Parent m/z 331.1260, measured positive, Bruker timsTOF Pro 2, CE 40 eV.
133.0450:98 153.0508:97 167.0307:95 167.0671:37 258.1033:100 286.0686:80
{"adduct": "[M+H]+", "formula": "C18H16F2N2O2", "fragments": "167.0307 C9H5F2O+, 153.0508 C9H7F2+, 133.0450 C9H6F+", "smiles": "NC(=O)c1cccc(NC(=O)C2(c3ccc(F)cc3F)CCC2)c1"}
